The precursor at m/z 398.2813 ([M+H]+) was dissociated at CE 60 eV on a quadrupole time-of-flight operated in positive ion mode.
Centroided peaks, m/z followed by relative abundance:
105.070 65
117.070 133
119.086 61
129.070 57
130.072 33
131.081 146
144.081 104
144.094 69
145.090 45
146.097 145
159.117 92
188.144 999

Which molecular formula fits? C24H35N3O2. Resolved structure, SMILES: CC(C)c1cccc2c1CCN(CC(=O)N1CCC(C(=O)N3CCCC3)CC1)C2. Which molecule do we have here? 2-[5-(propan-2-yl)-1,2,3,4-tetrahydroisoquinolin-2-yl]-1-[4-(pyrrolidine-1-carbonyl)piperidin-1-yl]ethan-1-one.
